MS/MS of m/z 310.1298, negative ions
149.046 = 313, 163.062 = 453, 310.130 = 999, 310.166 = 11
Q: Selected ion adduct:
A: [M-H]-
Q: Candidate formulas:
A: C11H18ClN9 (-0.9 ppm), C16H25NOS2 (-2.2 ppm), C16H17N5O2 (-3.7 ppm), C8H19ClFN9O (-4.6 ppm); 15 CHNOPSFCl formulas within 5 ppm
Q: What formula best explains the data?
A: C16H17N5O2
Q: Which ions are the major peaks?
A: 163.062 C7H7N4O-, 149.046 C6H5N4O-
Q: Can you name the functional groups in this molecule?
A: amide; benzene ring; pyrazole; pyrimidine
Q: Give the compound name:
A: N-(3,4-dimethylphenyl)-2-{1-methyl-4-oxo-1H,4H,5H-pyrazolo[3,4-d]pyrimidin-5-yl}acetamide
Q: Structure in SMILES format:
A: c1cc(C)c(C)cc1NC(=O)Cn1cnc2c(cnn2C)c1=O
Q: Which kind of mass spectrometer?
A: Orbitrap ID-X
Q: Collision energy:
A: 20% (normalized)
